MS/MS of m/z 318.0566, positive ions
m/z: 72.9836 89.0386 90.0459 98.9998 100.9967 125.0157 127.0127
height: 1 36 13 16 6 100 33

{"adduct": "[M+H]+", "formula": "C13H16ClNO4S", "fragments": "125.0157 C7H6Cl+, 90.0459 C7H6+, 89.0386 C7H5+", "groups": "ester; sulfone; tertiary amine; benzene ring; aryl chloride", "smiles": "O=C(CN1CCS(=O)(=O)CC1)OCc1ccccc1Cl", "instrument": "Bruker timsTOF Pro 2", "collision_energy": "60 eV", "ccs": "173.7"}
